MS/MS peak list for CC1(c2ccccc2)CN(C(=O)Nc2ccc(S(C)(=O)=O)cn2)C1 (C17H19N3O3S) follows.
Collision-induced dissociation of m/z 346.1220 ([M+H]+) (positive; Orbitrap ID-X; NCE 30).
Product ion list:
56.049 (3) 91.054 (88)(C7H7+) 131.085 (41)(C10H11+) 148.112 (59)(C10H14N+) 157.097 (3)
173.038 (9)(C6H9N2O2S+) 199.017 (100)(C7H7N2O3S+) 346.122 (11)(C17H20N3O3S+)
